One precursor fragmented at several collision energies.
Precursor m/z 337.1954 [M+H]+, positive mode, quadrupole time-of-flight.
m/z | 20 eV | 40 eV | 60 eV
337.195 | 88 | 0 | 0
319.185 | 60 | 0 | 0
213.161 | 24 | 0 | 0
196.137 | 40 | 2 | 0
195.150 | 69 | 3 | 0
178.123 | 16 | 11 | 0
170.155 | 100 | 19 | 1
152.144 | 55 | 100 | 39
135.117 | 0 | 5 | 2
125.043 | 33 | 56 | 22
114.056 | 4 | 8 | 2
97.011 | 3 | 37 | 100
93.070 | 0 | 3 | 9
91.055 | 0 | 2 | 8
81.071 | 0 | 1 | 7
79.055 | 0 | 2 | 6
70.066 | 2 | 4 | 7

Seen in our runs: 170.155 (C10H20NO+) tops the low-energy scan, 97.011 (C5H5S+) tops the high-energy scan.
Q: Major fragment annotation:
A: 319.185 C18H27N2OS+; 213.161 C11H21N2O2+; 195.150 C11H19N2O+; 178.123 C11H16NO+; 170.155 C10H20NO+; 152.144 C10H18N+; 125.043 C7H9S+; 97.011 C5H5S+
Q: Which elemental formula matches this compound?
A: C18H28N2O2S
Q: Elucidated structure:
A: CCC(NC(=O)N1CCCC1C1CCCCC1O)c1cccs1
